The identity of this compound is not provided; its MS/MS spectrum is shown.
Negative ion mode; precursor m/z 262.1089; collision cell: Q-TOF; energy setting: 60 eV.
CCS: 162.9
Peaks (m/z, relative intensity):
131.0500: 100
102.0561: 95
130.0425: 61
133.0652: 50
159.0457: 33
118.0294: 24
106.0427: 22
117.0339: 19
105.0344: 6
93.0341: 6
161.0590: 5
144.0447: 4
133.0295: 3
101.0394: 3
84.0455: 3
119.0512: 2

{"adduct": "[M-H]-", "formula": "C14H17NO4", "smiles": "C(C(=O)O)N(CC)C(=O)C1CCOc2ccccc21"}
